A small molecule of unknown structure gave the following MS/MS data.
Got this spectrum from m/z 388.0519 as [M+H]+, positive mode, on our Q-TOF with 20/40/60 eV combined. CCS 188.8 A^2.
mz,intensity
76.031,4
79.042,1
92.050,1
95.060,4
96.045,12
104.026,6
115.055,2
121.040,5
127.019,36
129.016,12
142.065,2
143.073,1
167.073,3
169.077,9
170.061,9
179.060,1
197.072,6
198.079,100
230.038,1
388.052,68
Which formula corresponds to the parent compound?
C18H14ClN3O3S
Which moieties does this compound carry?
amide; aniline nitrogen; sulfonamide; benzene ring; pyridine; aryl chloride
Putative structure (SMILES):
O=C(Nc1cccnc1)c1cccc(S(=O)(=O)Nc2cccc(Cl)c2)c1
Compound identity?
3-[(3-chlorophenyl)sulfamoyl]-N-(pyridin-3-yl)benzamide
